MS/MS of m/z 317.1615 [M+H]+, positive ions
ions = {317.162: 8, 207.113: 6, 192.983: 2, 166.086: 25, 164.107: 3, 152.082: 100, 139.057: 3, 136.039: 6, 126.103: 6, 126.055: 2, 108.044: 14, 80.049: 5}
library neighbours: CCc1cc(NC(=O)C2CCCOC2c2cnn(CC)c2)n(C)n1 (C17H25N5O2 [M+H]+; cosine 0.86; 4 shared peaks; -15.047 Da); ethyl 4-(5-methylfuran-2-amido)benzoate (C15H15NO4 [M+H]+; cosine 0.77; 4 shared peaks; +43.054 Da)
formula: C16H20N4O3
smiles: CCc1nn(C)cc1NC(=O)Nc1ccc2c(c1)OC(C)(C)O2
instrument: Orbitrap ID-X
collision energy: NCE 30%
